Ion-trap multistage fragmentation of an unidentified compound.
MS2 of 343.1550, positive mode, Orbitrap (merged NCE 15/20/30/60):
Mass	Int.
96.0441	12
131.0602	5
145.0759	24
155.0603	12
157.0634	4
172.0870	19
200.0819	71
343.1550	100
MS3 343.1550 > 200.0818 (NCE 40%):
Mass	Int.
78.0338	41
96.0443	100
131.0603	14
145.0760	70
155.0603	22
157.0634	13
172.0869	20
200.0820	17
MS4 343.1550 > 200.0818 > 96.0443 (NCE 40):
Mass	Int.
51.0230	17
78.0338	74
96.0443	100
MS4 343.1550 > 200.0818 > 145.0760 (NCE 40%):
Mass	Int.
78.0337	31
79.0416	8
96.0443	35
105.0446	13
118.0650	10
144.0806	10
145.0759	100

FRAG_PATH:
C21H19N4O+ -(C10H9N)-> C11H10N3O+ -(C2HNO)-> C9H9N2+
adduct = [M+H]+
formula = C21H18N4O
smiles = CCc1c(C(=O)Nc2cccc3ccccc23)cnn1-c1ccccn1
